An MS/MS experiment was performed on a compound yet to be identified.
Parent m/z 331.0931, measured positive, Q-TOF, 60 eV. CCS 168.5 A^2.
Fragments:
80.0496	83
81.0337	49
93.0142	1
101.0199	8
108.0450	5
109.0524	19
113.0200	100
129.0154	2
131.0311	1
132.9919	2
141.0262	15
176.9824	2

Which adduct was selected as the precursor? [M+H]+. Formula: C14H16F2N2O3S. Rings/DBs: 7. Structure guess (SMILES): CN(C)C(CNS(=O)(=O)c1cc(F)ccc1F)c1ccco1.
